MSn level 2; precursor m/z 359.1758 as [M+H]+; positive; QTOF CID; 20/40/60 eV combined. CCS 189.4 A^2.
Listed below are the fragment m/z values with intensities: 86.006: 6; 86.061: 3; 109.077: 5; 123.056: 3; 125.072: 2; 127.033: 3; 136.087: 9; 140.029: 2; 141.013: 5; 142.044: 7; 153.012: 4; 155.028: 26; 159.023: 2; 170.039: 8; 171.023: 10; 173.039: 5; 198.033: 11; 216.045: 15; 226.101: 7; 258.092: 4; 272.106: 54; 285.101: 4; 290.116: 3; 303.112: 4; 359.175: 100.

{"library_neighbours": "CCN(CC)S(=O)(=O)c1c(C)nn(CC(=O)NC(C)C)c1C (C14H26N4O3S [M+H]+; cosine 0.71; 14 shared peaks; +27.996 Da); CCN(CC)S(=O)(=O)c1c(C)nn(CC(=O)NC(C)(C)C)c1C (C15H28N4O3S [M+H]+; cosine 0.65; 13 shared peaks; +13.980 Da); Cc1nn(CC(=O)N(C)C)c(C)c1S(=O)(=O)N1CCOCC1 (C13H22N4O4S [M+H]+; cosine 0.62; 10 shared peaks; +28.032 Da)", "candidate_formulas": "C15H32ClO5P (+2.6 ppm), C15H26N4O4S (+2.9 ppm), C15H29ClF2N2OS (+7.8 ppm), C21H21F3N2 (+7.9 ppm); 65 CHNOPSFCl formulas within 10 ppm", "formula": "C15H26N4O4S", "fragments": "272.106 C11H18N3O3S+; 226.101 C10H16N3OS+; 198.033 C7H8N3O2S+; 170.039 C6H8N3OS+; 155.028 C6H7N2OS+; 142.044 C5H8N3S+; 136.087 C7H10N3+; 86.006 C3H4NS+", "neutral_losses": "C4H9NO (morpholine) to 272.106", "smiles": "CCC(C)NC(=O)Cn1nc(C)c(S(=O)(=O)N2CCOCC2)c1C"}
